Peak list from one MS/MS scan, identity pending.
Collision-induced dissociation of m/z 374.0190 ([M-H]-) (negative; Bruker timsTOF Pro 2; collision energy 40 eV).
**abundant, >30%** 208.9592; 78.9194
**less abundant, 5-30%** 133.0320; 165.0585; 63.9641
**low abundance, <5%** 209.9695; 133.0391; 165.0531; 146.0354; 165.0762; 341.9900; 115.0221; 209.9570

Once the [M-H]- adduct is accounted for, M = 374.0190 + 1.0073 = 375.0263 Da.
The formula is C13H18BrN3O3S (+2.8 ppm, RDBE 6).
Here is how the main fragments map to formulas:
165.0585 C6H13O3S-, loss of C7H4BrN3
133.0320 C5H9O2S-, loss of C8H8BrN3O
78.9194 Br-, loss of C13H17N3O3S; bromide
63.9641 O2S-, loss of C13H17BrN3O
Taken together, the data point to COC(CS(=O)(=O)Nc1ncc2[nH]ccc2c1Br)C(C)C (C13H18BrN3O3S).
